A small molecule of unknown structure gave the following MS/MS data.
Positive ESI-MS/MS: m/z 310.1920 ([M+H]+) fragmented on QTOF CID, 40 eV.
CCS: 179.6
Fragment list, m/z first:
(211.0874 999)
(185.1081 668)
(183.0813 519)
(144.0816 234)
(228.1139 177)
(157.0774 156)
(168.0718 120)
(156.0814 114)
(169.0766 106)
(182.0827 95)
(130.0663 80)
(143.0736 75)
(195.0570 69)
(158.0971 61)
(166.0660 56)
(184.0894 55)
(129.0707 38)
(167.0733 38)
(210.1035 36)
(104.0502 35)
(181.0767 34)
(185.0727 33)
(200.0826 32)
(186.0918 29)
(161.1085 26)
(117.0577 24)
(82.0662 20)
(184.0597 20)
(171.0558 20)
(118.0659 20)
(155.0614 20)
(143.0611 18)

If [M+H]+ is correct, the neutral compound is 310.1920 - 1.0073 = 309.1847 Da.
Of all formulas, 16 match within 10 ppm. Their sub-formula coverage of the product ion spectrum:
C11H25ClFN7 +1.0 ppm, 48%
C19H23N3O +2.0 ppm, 94%
C9H21F2N9O +3.3 ppm, 87%
C11H27N5O3S +4.1 ppm, 65%
Taking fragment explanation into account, C19H23N3O ranks highest (+2.0 ppm; RDBE 10).
Fragment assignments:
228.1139 C13H14N3O+, loss of C6H10
211.0874 C13H11N2O+, loss of C6H13N
185.1081 C12H13N2+, loss of C7H11NO
169.0766 C11H9N2+, loss of C8H15NO
157.0774 C10H9N2+, loss of C9H15NO
Likely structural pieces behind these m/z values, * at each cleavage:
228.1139 *NC(=O)c1cnn(-c2ccccc2)c1C1CC1
211.0874 *C(=O)c1cnn(-c2ccccc2)c1C1CC1
185.1081 *c1cnn(-c2ccccc2)c1C1CC1
Taken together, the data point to N-cyclohexyl-5-cyclopropyl-1-phenyl-1H-pyrazole-4-carboxamide (C19H23N3O; c1nn(-c2ccccc2)c(C2CC2)c1C(=O)NC1CCCCC1).
